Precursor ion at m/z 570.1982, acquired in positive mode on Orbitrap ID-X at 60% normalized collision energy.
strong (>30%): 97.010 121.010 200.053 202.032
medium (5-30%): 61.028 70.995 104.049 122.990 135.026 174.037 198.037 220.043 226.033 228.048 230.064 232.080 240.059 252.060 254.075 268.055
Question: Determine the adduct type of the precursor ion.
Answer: [M+H]+
Question: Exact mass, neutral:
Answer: 569.1919
Question: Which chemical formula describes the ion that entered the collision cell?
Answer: C31H32N5O2S2+
Question: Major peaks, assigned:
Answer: 268.055 C14H10N3OS+, 252.060 C14H10N3S+, 202.032 C11H8NOS+, 200.053 C12H10NS+, 198.037 C12H8NS+
Question: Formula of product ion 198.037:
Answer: C12H8NS+
Question: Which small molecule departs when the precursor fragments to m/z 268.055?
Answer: C17H22N2OS
Question: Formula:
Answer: C31H31N5O2S2
Question: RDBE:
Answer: 19
Question: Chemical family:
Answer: Anilides
Question: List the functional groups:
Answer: amide, methoxy, tertiary amine, benzene ring, pyridine, pyrrolidine, thiazole
Question: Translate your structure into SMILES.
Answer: COCCCc1sc(-c2ccccc2)nc1C(=O)Nc1ccccc1-c1nc2cc(CN3CCCC3)cnc2s1
